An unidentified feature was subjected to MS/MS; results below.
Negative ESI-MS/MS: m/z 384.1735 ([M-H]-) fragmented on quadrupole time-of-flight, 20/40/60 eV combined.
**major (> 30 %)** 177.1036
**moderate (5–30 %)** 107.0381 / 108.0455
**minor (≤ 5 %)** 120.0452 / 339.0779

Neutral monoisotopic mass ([M-H]-): 384.1735 + 1.0073 = 385.1808 Da
Taking C21H24FN3O3 from the 75 candidates at 10 ppm (+1.6 ppm error, RDBE 11).
Fragment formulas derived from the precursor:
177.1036 C10H13N2O-, loss of C11H10FNO2
108.0455 C6H6NO-, loss of C15H17FN2O2
107.0381 C6H5NO-, loss of C15H18FN2O2
Substructures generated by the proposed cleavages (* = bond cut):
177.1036 *N1CCN(c2ccccc2O)CC1
108.0455 *N(*)c1ccccc1O
107.0381 *N(*)c1ccccc1O
The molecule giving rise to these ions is O=C(NC1CCCOc2ccc(F)cc21)N1CCN(c2ccccc2O)CC1 (C21H24FN3O3).
